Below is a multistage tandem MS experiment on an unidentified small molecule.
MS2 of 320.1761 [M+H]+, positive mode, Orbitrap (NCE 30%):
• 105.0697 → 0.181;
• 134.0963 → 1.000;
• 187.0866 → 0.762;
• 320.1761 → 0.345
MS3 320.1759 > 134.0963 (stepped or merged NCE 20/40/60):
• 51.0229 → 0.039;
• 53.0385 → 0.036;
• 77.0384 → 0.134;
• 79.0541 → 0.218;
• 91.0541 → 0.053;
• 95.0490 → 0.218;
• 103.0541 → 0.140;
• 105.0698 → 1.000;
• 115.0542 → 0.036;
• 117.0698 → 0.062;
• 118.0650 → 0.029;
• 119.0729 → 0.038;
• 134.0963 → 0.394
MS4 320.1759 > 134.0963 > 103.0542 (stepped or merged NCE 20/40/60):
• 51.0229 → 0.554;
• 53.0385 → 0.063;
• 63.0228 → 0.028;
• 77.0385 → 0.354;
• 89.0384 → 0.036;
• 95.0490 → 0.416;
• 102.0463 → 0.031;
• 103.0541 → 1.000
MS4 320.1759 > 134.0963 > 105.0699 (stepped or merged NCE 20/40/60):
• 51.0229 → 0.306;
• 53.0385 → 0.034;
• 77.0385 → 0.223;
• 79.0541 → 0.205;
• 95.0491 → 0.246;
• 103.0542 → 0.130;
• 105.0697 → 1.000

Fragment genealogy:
C20H22N3O+ -(C11H10N2O)-> C9H12N+ -(CH5N)-> C8H7+
C20H22N3O+ -(C11H10N2O)-> C9H12N+ -(CH3N)-> C8H9+
formula: C20H21N3O
smiles: C1C(c2nc3ccccc3n2C)CC(=O)N1CCc1ccccc1
